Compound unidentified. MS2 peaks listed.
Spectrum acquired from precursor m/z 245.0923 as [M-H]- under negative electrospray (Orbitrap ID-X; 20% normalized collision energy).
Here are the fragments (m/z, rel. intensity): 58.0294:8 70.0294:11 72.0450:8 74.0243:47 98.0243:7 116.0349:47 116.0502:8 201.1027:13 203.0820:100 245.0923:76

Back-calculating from [M-H]-, 245.0923 + 1.0073 yields a neutral mass of 246.0996 Da.
Note: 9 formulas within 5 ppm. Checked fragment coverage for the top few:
C8H15ClN6O 0.0 ppm, 51%
C7H15N6O2P +0.7 ppm, 76%
C8H14F4N2O2 +1.8 ppm, 29%
C13H14N2O3 -3.5 ppm, 100%
C5H16ClFN6O2 -4.7 ppm, 71%
Checked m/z 116.0349 again - fits C4H6NO3- under C13H14N2O3, nothing fits under C7H15N6O2P.
Fragment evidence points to C13H14N2O3; deviation -3.5 ppm, 8 rings plus double bonds.
Annotated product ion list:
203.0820 C11H11N2O2-, loss of ketene (C2H2O)
201.1027 C12H13N2O-, loss of carbon dioxide (CO2)
116.0502 C8H6N-, loss of C5H7NO3
116.0349 C4H6NO3-, loss of C9H7N
98.0243 C4H4NO2-, loss of C9H9NO
74.0243 C2H4NO2-, loss of C11H9NO; glycinate
72.0450 C3H6NO-, loss of C10H7NO2
70.0294 C3H4NO-, loss of C10H9NO2
58.0294 C2H4NO-, loss of C11H9NO2
What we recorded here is N-Acetyl-L-tryptophan, with formula C13H14N2O3 and SMILES CC(=O)NC(Cc1c[nH]c2ccccc12)C(=O)O.
What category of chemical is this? Amino acids, peptides, and analogues
